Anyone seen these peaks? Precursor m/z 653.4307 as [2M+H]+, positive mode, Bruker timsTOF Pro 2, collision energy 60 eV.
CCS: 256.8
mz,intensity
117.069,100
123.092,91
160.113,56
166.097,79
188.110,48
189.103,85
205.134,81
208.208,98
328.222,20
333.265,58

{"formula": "C19H26N4O", "fragments": "205.134 C12H17N2O+, 189.103 C11H13N2O+, 166.097 C8H12N3O+, 123.092 C7H11N2+, 117.069 C9H9+", "smiles": "Cc1c(C(C)NC(=O)N2CCC(c3ccccc3)C2C)cnn1C"}
